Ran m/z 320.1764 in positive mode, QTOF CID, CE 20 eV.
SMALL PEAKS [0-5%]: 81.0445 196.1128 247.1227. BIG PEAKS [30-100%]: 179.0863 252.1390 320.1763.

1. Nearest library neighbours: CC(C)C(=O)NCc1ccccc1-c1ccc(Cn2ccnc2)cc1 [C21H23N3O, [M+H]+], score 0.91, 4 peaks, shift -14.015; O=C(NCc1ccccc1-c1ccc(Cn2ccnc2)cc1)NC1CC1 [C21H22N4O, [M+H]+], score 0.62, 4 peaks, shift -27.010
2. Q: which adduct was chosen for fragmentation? [M+H]+
3. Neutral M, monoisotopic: 319.1685
4. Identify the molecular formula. C20H21N3O
5. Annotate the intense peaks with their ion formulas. 252.1390 C17H18NO+, 196.1128 C14H14N+, 179.0863 C14H11+
6. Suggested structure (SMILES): c1ccc(-c2ccc(Cn3ccnc3)cc2)c(CNC(=O)CC)c1
